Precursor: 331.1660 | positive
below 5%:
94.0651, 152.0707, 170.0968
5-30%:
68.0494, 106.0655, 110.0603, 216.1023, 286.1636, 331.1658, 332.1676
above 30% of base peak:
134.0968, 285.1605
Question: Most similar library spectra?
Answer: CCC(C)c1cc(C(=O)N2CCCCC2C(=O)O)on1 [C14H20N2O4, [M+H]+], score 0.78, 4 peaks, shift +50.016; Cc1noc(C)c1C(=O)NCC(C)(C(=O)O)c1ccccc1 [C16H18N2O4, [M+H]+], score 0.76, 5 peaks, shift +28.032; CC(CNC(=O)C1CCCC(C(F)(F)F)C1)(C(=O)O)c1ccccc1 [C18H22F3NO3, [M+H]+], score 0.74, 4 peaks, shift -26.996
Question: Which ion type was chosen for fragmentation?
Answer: [M+H]+
Question: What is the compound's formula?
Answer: C18H22N2O4
Question: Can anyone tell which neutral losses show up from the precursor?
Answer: CH2O2 (formic acid (or H2O + CO)) to 285.1605
Question: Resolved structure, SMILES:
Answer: Cc1noc(C)c1CCC(=O)Nc1ccc(C(C)(C)C(=O)O)cc1
Question: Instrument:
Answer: Bruker timsTOF Pro 2
Question: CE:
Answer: 20/40/60 eV combined
Question: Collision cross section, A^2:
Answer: 168.6
